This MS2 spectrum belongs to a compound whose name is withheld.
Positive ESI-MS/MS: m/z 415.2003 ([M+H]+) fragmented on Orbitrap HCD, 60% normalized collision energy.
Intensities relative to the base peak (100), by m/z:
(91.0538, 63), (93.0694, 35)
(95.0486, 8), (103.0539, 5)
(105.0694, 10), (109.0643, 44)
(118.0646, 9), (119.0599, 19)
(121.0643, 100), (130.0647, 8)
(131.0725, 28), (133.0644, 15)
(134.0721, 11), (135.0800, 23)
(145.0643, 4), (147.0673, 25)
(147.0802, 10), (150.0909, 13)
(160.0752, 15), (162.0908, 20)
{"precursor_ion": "C26H27N2O3+", "fragments": "162.0908 C10H12NO+, 147.0673 C9H9NO+, 135.0800 C9H11O+, 131.0725 C9H9N+, 121.0643 C8H9O+, 109.0643 C7H9O+, 93.0694 C7H9+, 91.0538 C7H7+", "formula": "C26H26N2O3", "rdbe": "15", "groups": "amide, methoxy, benzene ring, indole", "smiles": "COc1ccc(C(CNC(=O)COc2cccc(C)c2)c2c[nH]c3ccccc23)cc1"}
